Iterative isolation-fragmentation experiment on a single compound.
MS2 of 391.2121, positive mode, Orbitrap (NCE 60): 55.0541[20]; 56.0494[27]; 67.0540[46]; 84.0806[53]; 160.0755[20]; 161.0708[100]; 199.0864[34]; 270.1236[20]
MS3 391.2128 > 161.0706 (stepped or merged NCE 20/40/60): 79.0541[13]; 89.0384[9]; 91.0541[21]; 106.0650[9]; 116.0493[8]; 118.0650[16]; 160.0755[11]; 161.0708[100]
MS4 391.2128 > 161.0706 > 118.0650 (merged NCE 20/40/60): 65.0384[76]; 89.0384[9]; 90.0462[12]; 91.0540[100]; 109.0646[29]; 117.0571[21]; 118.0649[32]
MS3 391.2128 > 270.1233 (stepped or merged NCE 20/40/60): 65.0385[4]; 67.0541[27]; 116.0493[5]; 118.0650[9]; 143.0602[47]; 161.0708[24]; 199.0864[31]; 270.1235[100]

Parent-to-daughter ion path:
C23H27N4O2+ -(C14H18N2O)-> C9H9N2O+ -(CHNO)-> C8H8N+
C23H27N4O2+ -(C8H11N)-> C15H16N3O2+
1. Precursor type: [M+H]+
2. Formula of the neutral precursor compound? C23H26N4O2
3. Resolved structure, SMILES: Cc1cc(C)cc(NC(=O)N2CCC(n3cnc4ccc(C)cc4c3=O)CC2)c1
4. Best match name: N-(3,5-DIMETHYLPHENYL)-4-(6-METHYL-4-OXO-3,4-DIHYDROQUINAZOLIN-3-YL)PIPERIDINE-1-CARBOXAMIDE
